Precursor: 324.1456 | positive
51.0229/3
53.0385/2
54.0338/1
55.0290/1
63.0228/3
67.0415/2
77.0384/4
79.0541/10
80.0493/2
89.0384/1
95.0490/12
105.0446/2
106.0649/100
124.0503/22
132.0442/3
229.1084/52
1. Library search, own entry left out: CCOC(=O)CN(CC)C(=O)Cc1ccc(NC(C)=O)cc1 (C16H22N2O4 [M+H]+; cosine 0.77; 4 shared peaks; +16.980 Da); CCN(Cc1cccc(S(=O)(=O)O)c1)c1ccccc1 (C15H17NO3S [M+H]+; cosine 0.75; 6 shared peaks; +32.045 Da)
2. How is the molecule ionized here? [M+H]+
3. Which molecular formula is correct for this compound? C17H17N5O2
4. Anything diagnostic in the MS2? 77.0384 = phenyl
5. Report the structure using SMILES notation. Cc1cn[nH]c1NC(=O)Nc1ccc(Cn2ccccc2=O)cc1
6. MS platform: Orbitrap ID-X, MSn scans merged into one pseudo-MS2
7. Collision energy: NCE 15/20/40/60 merged
